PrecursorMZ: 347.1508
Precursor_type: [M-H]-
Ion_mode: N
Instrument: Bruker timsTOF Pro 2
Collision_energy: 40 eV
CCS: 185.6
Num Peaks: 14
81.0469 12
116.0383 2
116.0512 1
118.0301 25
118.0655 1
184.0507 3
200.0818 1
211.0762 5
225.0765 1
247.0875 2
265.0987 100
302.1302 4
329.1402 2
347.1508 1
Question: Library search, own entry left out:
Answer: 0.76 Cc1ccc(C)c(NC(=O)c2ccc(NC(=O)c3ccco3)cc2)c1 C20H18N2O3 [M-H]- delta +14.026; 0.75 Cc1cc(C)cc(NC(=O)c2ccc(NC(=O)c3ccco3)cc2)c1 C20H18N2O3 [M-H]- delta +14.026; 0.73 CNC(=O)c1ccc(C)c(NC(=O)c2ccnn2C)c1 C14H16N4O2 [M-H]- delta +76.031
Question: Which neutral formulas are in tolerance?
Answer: C11H26ClFN4O5 (+1.4 ppm), C20H20N4O2 (-1.6 ppm), C20H25FO2S (+6.2 ppm); 61 CHNOPSFCl formulas within 10 ppm
Question: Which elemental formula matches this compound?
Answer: C20H20N4O2
Question: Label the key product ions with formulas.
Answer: 265.0987 C16H13N2O2-; 118.0301 C7H4NO-; 81.0469 C4H5N2-
Question: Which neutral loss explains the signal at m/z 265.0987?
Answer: C4H6N2
Question: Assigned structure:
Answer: Cc1ccc(CNC(=O)c2ccccc2NC(=O)c2ccnn2C)cc1
Question: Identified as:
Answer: 1-methyl-N-(2-{[(4-methylphenyl)methyl]carbamoyl}phenyl)-1H-pyrazole-5-carboxamide
